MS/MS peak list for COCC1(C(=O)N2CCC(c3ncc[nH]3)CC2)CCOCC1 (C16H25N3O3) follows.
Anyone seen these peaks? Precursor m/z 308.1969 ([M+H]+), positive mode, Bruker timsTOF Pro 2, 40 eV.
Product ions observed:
67.055,"16" [C5H7+] 69.070,"5" [C5H9+] 77.039,"3" [C6H5+] 79.055,"11" [C6H7+] 97.065,"100" [C6H9O+] 116.050,"13" [C8H6N+] 118.065,"4" [C8H8N+] 121.076,"3" [C7H9N2+] 135.093,"2" [C8H11N2+] 146.060,"55" 150.103,"3" [C8H12N3+] 152.118,"4" [C8H14N3+] 164.119,"2" [C9H14N3+] 189.102,"3" [C11H13N2O+]
